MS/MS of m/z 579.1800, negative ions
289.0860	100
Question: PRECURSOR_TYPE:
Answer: [2M-H]-
Question: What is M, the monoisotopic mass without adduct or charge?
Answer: 290.0934
Question: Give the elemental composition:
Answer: C14H15ClN4O
Question: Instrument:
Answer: Bruker timsTOF Pro 2
Question: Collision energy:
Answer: 20 eV
Question: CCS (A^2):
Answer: 239.2
